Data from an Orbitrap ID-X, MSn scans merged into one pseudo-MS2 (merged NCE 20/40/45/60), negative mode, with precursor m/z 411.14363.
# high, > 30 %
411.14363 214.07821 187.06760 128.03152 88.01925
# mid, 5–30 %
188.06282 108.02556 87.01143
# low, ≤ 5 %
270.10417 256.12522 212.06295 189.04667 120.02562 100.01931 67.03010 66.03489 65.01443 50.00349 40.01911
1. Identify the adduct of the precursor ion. [M-H]-
2. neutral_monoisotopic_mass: 412.1511
3. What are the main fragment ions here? 256.12522 C15H15FN3-; 214.07821 C12H9FN3-; 188.06282 C10H7FN3-; 187.06760 C11H8FN2-; 128.03152 C6H4F2N-; 108.02556 C6H3FN-; 88.01925 C6H2N-
4. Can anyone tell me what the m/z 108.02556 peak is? C6H3FN-
5. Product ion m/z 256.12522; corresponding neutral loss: C7H3F2NO
6. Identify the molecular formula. C22H19F3N4O
7. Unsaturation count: 14
8. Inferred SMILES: O=C(Nc1cc(F)cc(F)c1)C1CCCN(c2ccnc(-c3ccc(F)cc3)n2)C1
